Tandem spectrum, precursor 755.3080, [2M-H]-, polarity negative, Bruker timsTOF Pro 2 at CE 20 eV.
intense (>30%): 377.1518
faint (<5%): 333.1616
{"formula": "C22H22N2O4", "fragments": "377.1518 C22H21N2O4-", "name": "1-({4-[2-oxo-2-(1,2,3,4-tetrahydroquinolin-1-yl)ethyl]phenyl}carbamoyl)cyclopropane-1-carboxylic acid", "smiles": "O=C(Cc1ccc(NC(=O)C2(C(=O)O)CC2)cc1)N1CCCc2ccccc21"}
